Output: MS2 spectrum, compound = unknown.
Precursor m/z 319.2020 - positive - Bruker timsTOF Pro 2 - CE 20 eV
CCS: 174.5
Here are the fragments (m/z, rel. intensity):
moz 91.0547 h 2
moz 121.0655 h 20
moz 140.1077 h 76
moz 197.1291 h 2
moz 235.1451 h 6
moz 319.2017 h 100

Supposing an [M+H]+ ion, M works out to 319.2020 - 1.0073 = 318.1947 Da.
Elemental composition C18H26N2O3 (+1.2 ppm, RDBE 7), picked from 17 formulas within 10 ppm.
Here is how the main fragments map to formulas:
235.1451 C13H19N2O2+, loss of C5H8O
140.1077 C8H14NO+, loss of C10H13NO2
121.0655 C8H9O+, loss of C10H18N2O2
Structure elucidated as O1CCN(CC(=O)N(C)Cc2ccccc2OC)C(C2CC2)C1; its formula is C18H26N2O3.
